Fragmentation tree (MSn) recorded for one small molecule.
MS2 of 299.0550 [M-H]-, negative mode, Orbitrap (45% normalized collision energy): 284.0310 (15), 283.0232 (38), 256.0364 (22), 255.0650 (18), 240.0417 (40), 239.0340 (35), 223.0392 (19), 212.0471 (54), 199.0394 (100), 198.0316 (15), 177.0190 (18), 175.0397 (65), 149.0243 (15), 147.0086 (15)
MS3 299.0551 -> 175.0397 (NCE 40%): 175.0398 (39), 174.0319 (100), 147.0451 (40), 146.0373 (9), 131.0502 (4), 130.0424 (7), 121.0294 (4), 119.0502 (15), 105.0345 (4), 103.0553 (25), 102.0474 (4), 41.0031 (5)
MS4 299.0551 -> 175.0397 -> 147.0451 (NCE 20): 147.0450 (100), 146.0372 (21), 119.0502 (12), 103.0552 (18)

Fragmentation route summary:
C16H11O6- -(C6H4O3)-> C10H7O3- -(CO)-> C9H7O2-
Identify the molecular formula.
C16H12O6
So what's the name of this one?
Barpisoflavone A
Best-matching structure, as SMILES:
COc1cc(O)cc2occ(-c3ccc(O)cc3O)c(=O)c12
